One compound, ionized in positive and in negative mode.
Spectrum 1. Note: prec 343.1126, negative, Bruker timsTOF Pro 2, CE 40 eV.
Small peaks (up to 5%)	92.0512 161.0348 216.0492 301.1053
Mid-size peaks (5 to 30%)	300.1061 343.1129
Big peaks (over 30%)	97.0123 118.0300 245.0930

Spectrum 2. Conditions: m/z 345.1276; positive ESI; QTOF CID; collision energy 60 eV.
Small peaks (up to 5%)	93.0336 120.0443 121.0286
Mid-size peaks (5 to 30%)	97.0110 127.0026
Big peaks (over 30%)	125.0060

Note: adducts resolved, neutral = 344.1199 from 343.1126 as [M-H]-, 344.1203 from 345.1276 as [M+H]+.
{"formula": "C18H20N2O3S", "fragments": "from the [M+H]+ precursor, 125.0060 C6H5OS+, 97.0110 C5H5S+", "smiles": "c1(NC(=O)c2cscc2C)ccc(C(=O)NC2CCOCC2)cc1", "name": "4-methyl-N-{4-[(oxan-4-yl)carbamoyl]phenyl}thiophene-3-carboxamide"}
